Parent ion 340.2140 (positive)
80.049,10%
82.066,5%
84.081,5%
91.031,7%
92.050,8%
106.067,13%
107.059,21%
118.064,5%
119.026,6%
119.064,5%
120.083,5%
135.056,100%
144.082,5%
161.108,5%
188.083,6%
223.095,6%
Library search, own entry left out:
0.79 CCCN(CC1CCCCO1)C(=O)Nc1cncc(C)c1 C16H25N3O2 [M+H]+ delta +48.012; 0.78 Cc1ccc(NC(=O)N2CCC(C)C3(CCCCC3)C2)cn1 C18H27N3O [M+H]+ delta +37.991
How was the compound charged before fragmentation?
[M+H]+
Which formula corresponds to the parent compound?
C19H25N5O
Can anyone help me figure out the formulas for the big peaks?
135.056 C7H7N2O+, 106.067 C7H8N+, 92.050 C6H6N+, 91.031 C5H3N2+, 80.049 C5H6N+
Structure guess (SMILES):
Cc1ccc(NC(=O)N(C)CC2CCN(C)C2c2cccnc2)cn1
MS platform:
Bruker timsTOF Pro 2
CE:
60 eV
Collision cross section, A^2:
186.1
